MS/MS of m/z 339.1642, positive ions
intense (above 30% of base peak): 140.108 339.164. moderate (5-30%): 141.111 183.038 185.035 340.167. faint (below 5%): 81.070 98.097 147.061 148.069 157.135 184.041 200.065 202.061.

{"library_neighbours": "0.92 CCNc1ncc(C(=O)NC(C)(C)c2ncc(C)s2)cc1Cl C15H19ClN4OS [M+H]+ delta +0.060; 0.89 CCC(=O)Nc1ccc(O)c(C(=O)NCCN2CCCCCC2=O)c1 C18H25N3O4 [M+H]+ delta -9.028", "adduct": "[M+H]+", "formula": "C18H24ClFN2O", "smiles": "C(C)(=O)NC1CCC(NCC2(c3ccc(F)cc3Cl)CC2)CC1", "instrument": "Bruker timsTOF Pro 2", "collision_energy": "20 eV", "ccs": "186.1"}
